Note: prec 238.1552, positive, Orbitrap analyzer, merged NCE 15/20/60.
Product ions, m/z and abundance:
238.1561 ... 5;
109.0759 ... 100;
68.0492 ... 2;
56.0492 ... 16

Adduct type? [M+H]+
Deduce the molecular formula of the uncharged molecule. C12H19N3O2
Top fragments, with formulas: 109.0759 C6H9N2+, 56.0492 C3H6N+
What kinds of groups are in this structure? carboxylic acid; tertiary amine; piperidine; pyrazole
Identify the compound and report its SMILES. Cc1c(CN2CCCC(C(=O)O)C2)cnn1C
